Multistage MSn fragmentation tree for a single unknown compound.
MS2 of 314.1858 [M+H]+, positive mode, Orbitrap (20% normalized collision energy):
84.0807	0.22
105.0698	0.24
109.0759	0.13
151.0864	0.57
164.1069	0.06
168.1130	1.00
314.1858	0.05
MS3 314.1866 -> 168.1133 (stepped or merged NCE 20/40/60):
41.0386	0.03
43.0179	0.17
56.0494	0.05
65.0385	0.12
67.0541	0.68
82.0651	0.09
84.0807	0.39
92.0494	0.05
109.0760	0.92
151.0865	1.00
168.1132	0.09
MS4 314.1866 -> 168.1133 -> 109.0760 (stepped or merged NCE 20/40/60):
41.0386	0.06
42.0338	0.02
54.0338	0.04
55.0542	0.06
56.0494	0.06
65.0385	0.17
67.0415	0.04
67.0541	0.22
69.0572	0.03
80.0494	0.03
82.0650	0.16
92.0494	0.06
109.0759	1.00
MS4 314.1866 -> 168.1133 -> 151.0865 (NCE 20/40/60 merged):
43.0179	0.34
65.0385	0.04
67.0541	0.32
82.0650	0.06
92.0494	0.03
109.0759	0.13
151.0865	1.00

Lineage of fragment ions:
C18H24N3O2+ -(C10H10O)-> C8H14N3O+ -(C2H5NO)-> C6H9N2+
C18H24N3O2+ -(C10H10O)-> C8H14N3O+ -(H3N)-> C8H11N2O+
Question: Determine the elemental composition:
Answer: C18H23N3O2
Question: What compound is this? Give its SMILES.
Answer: Cc1nc(C2(NC(=O)CC(C)c3ccccc3)CCCC2)no1
